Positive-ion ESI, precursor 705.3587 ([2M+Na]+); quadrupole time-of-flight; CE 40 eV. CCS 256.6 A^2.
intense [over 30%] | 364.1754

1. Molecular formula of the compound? C18H23N5O2
2. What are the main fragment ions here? 364.1754 C18H23N5NaO2+
3. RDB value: 10
